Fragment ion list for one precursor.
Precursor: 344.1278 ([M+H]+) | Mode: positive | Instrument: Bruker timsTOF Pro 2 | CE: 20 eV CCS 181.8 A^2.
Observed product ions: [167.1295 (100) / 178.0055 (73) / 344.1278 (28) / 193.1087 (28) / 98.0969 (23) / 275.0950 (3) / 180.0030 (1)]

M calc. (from [M+H]+): 344.1278 - 1.0073 = 343.1205 Da
Accurate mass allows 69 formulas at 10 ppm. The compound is C17H18ClN5O (+1.6 ppm, 11 rings plus double bonds).
Fragment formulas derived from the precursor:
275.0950 C15H16ClN2O+, loss of C2H3N3
193.1087 C9H13N4O+, loss of C8H6ClN
178.0055 C9H5ClNO+, loss of C8H14N4
167.1295 C8H15N4+, loss of C9H4ClNO
98.0969 C6H12N+, loss of C11H7ClN4O
Cleaved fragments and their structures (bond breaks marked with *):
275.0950 *CC1CCN(C(=O)c2[nH]c3ccccc3c2Cl)CC1
193.1087 *C(=O)N1CCC(Cn2cncn2)CC1
178.0055 *C(=O)c1[nH]c2ccccc2c1Cl
167.1295 *N1CCC(Cn2cncn2)CC1
These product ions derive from O=C(c1[nH]c2ccccc2c1Cl)N1CCC(Cn2cncn2)CC1, molecular formula C17H18ClN5O.
